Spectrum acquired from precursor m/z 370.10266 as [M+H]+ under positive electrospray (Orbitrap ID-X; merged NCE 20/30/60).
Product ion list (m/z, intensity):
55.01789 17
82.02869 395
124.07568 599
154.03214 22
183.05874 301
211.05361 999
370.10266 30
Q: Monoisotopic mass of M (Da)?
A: 369.0959
Q: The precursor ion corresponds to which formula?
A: C16H18F2N3O3S+
Q: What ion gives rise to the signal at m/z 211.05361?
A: C9H11N2O2S+
Q: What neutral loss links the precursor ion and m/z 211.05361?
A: C7H7F2NO
Q: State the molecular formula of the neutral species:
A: C16H17F2N3O3S
Q: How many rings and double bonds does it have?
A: 9
Q: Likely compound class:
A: Benzene and substituted derivatives / Anilides
Q: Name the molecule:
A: MMP-9-IN-1
Q: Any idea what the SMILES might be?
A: FC(F)Oc1ccc(NC(=O)CSc2nc(CCC)cc(=O)[nH]2)cc1
